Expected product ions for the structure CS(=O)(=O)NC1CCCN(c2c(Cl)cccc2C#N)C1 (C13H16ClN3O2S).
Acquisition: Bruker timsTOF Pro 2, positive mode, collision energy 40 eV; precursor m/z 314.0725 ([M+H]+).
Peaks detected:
S (> 30 %): 163.0065 / 165.0219 / 167.0736 / 183.0922 / 191.0380 / 219.0688. M (5–30 %): 143.0736 / 169.0766 / 178.0296 / 184.1003 / 192.0477 / 202.0430 / 203.0387.
